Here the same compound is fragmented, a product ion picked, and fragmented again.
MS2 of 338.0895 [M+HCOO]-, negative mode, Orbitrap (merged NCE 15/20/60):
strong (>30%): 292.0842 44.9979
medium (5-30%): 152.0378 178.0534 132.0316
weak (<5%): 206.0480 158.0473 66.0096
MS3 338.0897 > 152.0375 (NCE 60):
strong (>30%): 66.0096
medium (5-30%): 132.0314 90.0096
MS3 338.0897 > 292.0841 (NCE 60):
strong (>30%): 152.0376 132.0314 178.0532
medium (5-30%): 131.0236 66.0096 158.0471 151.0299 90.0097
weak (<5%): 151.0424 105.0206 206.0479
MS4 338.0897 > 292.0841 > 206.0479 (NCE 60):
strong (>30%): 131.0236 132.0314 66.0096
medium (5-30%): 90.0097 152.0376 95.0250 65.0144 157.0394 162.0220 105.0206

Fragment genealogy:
C13H13FN5O5- -(C8H10O5)-> C5H3FN5-
C13H13FN5O5- -(CH2O2)-> C12H11FN5O3- -(C4H6O2)-> C8H5FN5O-
{"formula": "C12H12FN5O3", "smiles": "Fc1nc(N)c2ncn(C3CC(O)C(C#C)(CO)O3)c2n1", "name": "Islatravir"}
